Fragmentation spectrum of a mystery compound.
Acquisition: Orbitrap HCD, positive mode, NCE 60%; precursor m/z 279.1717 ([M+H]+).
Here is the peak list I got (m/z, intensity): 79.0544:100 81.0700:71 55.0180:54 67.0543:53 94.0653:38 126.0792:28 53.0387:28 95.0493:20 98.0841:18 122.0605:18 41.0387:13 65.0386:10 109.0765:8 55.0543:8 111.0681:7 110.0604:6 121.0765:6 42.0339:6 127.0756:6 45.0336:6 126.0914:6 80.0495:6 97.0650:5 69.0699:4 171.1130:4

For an [M+H]+ ion, the uncharged species has mass 279.1717 - 1.0073 = 278.1644 Da.
Exam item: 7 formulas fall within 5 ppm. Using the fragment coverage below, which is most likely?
C12H23FN2O4 +0.9 ppm, 60%
C8H22N8OS +2.5 ppm, 94%
C13H19FN6 -4.0 ppm, 70%
C15H22F4 -4.8 ppm, 54%
C15H22N2O3 +5.0 ppm, 100%
Assigned: C15H22N2O3; ppm error +5.0; rings + double bonds 6.
Given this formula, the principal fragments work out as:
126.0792 C6H10N2O+, loss of C9H13O2
98.0841 C5H10N2+, loss of C10H13O3
95.0493 C6H7O+, loss of C9H16N2O2
81.0700 C6H9+, loss of C9H14N2O3
79.0544 C6H7+, loss of C9H16N2O3
67.0543 C5H7+, loss of C10H16N2O3
55.0180 C3H3O+, loss of C12H20N2O2
53.0387 C4H5+, loss of C11H18N2O3
41.0387 C3H5+, loss of C12H18N2O3
Fragment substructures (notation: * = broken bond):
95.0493 *CC1(*)CCOCC1
81.0700 *C1CC1C1CC1
79.0544 *C1CC1C1CC1
67.0543 *CC(*)C1CC1
Output: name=5-[(1R,2S)-[1,1'-bi(cyclopropane)]-2-yl]-3-[4-(methoxymethyl)oxan-4-yl]-1,2,4-oxadiazole; formula=C15H22N2O3; smiles=COCC1(c2noc(C3CC3C3CC3)n2)CCOCC1
